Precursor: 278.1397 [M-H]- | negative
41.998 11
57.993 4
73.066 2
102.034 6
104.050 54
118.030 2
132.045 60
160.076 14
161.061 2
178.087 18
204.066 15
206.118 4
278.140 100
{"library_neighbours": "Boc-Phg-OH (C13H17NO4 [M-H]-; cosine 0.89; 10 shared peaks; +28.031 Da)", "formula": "C15H21NO4", "fragments": "178.087 C10H12NO2-; 132.045 C8H6NO-; 104.050 C7H6N-", "diagnostic_ions": "41.998 = cyanate", "smiles": "CC(C)(C)OC(=O)N(CCC(=O)O)Cc1ccccc1", "instrument": "Orbitrap ID-X", "collision_energy": "NCE 20"}
